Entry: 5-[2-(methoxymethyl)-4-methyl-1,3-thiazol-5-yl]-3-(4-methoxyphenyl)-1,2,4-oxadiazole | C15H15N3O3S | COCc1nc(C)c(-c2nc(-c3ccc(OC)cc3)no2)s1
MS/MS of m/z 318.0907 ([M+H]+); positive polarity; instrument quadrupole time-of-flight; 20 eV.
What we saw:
high [above 30% of base peak]: 139.009 286.065 [C14H12N3O2S+]. mid [5-30%]: 258.071 [C13H12N3OS+] 318.092 [C15H16N3O3S+]. low [below 5%]: 111.015 [C5H5NS+] 147.056 [C8H7N2O+] 214.098 245.039.
CCS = 178.9
